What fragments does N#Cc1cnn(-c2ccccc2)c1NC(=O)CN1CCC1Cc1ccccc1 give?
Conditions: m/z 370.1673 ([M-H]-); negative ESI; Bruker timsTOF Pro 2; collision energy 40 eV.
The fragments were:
minor [<5%]: m/z 181.0513 [C10H5N4-]
intermediate [5-30%]: m/z 240.0898 [C12H10N5O-], 342.1367 [C20H16N5O-], 90.0102 [C4N3-], 182.0599, 370.1676 [C22H20N5O-]
dominant [>30%]: m/z 252.0888 [C13H10N5O-], 209.0469 [C11H5N4O-], 183.0674 [C10H7N4-], 133.0157 [C5HN4O-]
CCS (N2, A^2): 192.3
